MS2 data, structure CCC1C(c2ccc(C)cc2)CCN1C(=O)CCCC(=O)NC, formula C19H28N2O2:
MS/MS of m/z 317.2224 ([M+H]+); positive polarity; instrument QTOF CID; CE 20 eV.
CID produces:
{286.1806, 1.000} "C18H24NO2+" / {190.1596, 0.168} "C13H20N+" / {317.2226, 0.150} "C19H29N2O2+" / {128.0709, 0.105} "C6H10NO2+" / {173.1329, 0.076} "C13H17+" / {114.0552, 0.036} "C5H8NO2+" / {131.0858, 0.034} "C10H11+" / {100.0757, 0.024} "C5H10NO+" / {258.1851, 0.023} "C17H24NO+"
CCS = 182.5
